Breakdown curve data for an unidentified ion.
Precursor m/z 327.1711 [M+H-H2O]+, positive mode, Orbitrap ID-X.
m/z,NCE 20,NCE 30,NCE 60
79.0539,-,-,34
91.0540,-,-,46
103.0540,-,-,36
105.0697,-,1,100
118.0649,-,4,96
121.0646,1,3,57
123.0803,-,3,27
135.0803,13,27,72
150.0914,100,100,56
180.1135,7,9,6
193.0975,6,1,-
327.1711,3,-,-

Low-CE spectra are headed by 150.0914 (C9H12NO+); high-CE spectra are headed by 105.0697 (C8H9+).
FORMULA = C19H24N2O4
SMILES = COc1cccc(C(O)CNC(=O)NC(C)c2cccc(OC)c2)c1
